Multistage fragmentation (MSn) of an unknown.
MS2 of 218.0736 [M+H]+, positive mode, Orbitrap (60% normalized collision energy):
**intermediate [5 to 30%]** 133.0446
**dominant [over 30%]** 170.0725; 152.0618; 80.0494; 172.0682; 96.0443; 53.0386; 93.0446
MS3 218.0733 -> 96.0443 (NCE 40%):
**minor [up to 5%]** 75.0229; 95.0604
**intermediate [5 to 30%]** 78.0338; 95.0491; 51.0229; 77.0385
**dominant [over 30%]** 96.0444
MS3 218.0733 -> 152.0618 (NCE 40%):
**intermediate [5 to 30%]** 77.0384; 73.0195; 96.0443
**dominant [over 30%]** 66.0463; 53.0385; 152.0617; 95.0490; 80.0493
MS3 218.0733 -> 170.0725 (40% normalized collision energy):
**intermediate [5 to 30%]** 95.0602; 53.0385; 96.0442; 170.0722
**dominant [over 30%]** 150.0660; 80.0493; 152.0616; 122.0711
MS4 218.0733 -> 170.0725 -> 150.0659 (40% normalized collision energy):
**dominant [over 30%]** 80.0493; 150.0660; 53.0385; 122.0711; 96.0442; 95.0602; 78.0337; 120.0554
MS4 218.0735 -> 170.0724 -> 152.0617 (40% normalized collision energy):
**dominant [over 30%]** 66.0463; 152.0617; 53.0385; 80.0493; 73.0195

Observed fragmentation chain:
C8H10F2N3O2+ -(CH3FO2)-> C7H7FN3+
C8H10F2N3O2+ -(CHFO)-> C7H9FN3O+ -(FH)-> C7H8N3O+
C8H10F2N3O2+ -(CHFO)-> C7H9FN3O+ -(H2O)-> C7H7FN3+
Question: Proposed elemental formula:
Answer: C8H9F2N3O2
Question: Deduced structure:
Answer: n1nc(C(F)F)n2c1CCC(C(=O)O)C2
